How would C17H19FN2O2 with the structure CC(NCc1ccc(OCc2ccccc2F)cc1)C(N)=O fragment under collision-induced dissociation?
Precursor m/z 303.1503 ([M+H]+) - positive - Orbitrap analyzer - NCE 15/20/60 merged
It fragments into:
109.0446,100 = C7H6F+; 215.0871,45 = C14H12FO+
